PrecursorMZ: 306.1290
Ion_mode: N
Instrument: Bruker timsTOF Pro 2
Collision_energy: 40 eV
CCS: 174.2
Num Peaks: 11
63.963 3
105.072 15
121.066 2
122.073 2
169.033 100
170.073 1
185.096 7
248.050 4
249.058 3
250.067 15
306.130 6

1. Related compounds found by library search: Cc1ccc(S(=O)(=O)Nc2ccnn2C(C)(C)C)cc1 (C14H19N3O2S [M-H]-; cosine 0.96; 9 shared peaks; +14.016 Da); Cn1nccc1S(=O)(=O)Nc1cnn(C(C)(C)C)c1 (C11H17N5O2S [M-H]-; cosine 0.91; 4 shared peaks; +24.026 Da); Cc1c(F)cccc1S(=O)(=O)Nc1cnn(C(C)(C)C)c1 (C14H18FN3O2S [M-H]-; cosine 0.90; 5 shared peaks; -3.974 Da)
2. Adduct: [M-H]-
3. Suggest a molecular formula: C15H21N3O2S
4. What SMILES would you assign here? CCc1ccc(S(=O)(=O)Nc2ccnn2C(C)(C)C)cc1
5. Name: N-(1-tert-butyl-1H-pyrazol-5-yl)-4-ethylbenzene-1-sulfonamide
